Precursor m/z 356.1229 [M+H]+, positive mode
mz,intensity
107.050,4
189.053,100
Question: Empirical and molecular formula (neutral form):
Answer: C16H16F3N3O3
Question: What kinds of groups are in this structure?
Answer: amide, benzene ring, trifluoromethyl
Question: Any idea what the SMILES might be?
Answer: c1(C(=O)NCc2ccc(OCC(F)(F)F)cc2)nc(C)c(C)[nH]c1=O
Question: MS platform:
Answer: Bruker timsTOF Pro 2
Question: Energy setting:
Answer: 40 eV
Question: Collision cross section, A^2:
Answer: 186.8
